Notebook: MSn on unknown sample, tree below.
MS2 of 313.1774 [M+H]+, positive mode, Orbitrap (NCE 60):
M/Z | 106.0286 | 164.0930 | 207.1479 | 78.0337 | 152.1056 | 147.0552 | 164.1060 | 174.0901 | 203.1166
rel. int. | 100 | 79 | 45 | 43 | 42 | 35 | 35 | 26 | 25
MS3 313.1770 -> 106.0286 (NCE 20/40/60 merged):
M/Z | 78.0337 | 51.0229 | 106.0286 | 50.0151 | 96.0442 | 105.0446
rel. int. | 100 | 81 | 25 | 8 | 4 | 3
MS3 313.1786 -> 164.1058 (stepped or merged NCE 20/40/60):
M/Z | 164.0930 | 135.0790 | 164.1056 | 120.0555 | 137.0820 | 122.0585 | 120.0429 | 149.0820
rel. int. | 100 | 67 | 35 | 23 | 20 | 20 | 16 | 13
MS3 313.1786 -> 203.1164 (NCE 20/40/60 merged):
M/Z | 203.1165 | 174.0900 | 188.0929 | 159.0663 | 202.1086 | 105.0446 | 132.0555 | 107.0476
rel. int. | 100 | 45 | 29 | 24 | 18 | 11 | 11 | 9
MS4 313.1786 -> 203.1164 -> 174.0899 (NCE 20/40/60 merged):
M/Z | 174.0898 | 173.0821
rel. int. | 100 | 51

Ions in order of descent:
C16H21N6O+ -(C10H17N5)-> C6H4NO+
C16H21N6O+ -(C8H9N2O)-> C8H12N4+
C16H21N6O+ -(C6H8NO)-> C10H13N5+ -(CH3N)-> C9H10N4+
{"formula": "C16H20N6O", "smiles": "CN(C)c1nc(N2CCCC2)ncc1NC(=O)c1cccnc1"}
